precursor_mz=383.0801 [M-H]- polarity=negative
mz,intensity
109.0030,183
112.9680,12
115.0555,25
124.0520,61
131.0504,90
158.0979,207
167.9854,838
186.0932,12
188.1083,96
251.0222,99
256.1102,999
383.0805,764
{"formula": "C16H15F3N4O2S", "precursor_ion": "C16H14F3N4O2S-", "fragments": "251.0222 C7H6F3N4OS-, 167.9854 C3HF3N3S-, 158.0979 C11H12N-", "groups": "urea, benzene ring, morpholine, trifluoromethyl", "smiles": "O=C(Nc1nnc(C(F)(F)F)s1)N1CCOC2(CCc3ccccc32)C1", "instrument": "Bruker timsTOF Pro 2", "collision_energy": "40 eV", "ccs": "186.2"}
